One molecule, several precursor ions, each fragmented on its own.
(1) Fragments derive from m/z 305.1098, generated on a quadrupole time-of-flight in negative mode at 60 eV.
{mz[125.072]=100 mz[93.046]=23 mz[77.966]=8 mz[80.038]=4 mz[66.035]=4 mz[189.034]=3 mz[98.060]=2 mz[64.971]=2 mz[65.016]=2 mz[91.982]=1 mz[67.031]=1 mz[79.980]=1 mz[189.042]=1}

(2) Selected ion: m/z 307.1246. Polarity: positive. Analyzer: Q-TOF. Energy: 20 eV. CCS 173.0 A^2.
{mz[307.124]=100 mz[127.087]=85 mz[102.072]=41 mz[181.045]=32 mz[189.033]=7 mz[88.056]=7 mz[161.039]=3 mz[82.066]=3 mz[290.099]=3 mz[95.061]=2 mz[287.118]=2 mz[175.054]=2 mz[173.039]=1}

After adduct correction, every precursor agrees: 306.1171 from 305.1098 as [M-H]-; 306.1173 from 307.1246 as [M+H]+.
- Deduce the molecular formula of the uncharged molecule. C11H19FN4O3S
- What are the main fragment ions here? from the [M-H]- precursor, 189.034 C6H9N2O3S-; 125.072 C6H9N2O-; 80.038 C4H4N2-; 77.966 NO2S-; 66.035 C4H4N-
- Tentative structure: COCCn1cc(S(=O)(=O)NCC2CC(F)CN2)cn1
- Compound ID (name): N-{[(2S,4S)-4-fluoropyrrolidin-2-yl]methyl}-1-(2-methoxyethyl)-1H-pyrazole-4-sulfonamide
